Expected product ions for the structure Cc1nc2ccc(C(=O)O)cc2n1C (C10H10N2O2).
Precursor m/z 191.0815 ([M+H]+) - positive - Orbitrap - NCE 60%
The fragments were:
145.0756 -> 100 [C9H9N2+]
132.0677 -> 90 [C8H8N2+]
106.0646 -> 67
147.0913 -> 58 [C9H11N2+]
79.0536 -> 54
131.0599 -> 51 [C8H7N2+]
95.0486 -> 41
159.0548 -> 24 [C9H7N2O+]
104.0489 -> 22
191.0814 -> 19 [C10H11N2O2+]
146.0835 -> 18 [C9H10N2+]
77.0380 -> 17 [C6H5+]
130.0522 -> 13 [C8H6N2+]
105.0442 -> 9
78.0458 -> 7
144.0678 -> 6 [C9H8N2+]
